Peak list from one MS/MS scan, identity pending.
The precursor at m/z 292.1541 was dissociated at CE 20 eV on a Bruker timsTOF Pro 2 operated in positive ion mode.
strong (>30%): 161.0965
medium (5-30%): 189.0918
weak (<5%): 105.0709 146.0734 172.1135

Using [M+H]+, the arithmetic 292.1541 - 1.0073 gives 291.1468 Da for M.
Elemental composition C16H21NO4 (-0.8 ppm, RDBE 7), picked from 16 formulas within 10 ppm.
So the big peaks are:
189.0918 C12H13O2+, loss of C4H9NO2
161.0965 C11H13O+, loss of C5H9NO3
105.0709 C8H9+, loss of C8H13NO4
The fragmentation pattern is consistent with COc1cc(C2(C(=O)N(C)C(C)C(=O)O)CC2)ccc1C, formula C16H21NO4.
